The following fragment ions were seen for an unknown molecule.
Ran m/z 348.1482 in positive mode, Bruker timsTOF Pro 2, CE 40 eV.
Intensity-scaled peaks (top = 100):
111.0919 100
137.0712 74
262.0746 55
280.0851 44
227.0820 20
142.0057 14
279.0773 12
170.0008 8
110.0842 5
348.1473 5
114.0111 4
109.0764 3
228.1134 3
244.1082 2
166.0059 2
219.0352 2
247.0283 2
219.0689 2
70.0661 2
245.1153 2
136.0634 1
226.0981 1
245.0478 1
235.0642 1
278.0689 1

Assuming [M+H]+, subtracting the adduct gives 348.1482 - 1.0073 = 347.1409 Da for the neutral.
10 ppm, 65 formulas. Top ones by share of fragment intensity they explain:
C18H22ClN3O2 +2.5 ppm, 97%
C17H22N3O3P +3.0 ppm, 93%
C16H18FN5O3 +4.5 ppm, 88%
C18H22ClN3O2 (+2.5 ppm, RDBE 9) gives the best fit to the product ions.
Diagnostic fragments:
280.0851 C13H15ClN3O2+, loss of C5H8
279.0773 C13H14ClN3O2+, loss of C5H9
262.0746 C13H13ClN3O+, loss of C5H10O
227.0820 C13H11N2O2+, loss of C5H12ClN
142.0057 C6H5ClNO+, loss of C12H18N2O
137.0712 C7H9N2O+, loss of C11H14ClNO
111.0919 C6H11N2+, loss of C12H12ClNO2
Substructures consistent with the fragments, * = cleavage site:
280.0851 *Oc1ccc(Cl)cc1NC(=O)c1c(C)nn(C)c1C
279.0773 *Oc1ccc(Cl)cc1NC(=O)c1c(C)nn(C)c1C
262.0746 *c1ccc(Cl)cc1NC(=O)c1c(C)nn(C)c1C
142.0057 *Nc1cc(Cl)ccc1O*
Formula C18H22ClN3O2 - structure Cc1nn(C)c(C)c1C(=O)Nc1cc(Cl)ccc1OC1CCCC1.
